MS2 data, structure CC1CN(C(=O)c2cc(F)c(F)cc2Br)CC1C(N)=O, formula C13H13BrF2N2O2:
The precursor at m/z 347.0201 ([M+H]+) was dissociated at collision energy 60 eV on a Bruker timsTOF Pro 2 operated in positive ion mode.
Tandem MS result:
| m/z | rel_int |
| :-: | :-: |
| 112.0122 | 38 |
| 130.0233 | 4 |
| 190.9307 | 84 |
| 218.9311 | 100 |
| 220.9224 | 4 |
| 220.9344 | 4 |
